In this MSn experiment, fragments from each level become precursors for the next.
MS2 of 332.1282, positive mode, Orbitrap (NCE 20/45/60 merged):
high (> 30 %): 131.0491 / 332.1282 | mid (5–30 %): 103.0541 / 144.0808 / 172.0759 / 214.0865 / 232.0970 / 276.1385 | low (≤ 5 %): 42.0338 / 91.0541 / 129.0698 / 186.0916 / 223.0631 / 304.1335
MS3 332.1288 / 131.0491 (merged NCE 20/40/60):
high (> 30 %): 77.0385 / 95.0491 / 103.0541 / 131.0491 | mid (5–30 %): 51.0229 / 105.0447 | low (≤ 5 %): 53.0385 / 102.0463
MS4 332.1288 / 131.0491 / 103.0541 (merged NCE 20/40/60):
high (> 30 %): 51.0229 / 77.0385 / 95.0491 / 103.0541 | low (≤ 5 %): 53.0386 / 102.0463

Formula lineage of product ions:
C21H18NO3+, minus C12H11NO2 gives C9H7O+, minus CO gives C8H7+
{"adduct": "[M+H]+", "formula": "C21H17NO3", "smiles": "O=C1CC(c2ccccc2)Cc2[nH]c(=O)c(-c3ccccc3)c(O)c21"}
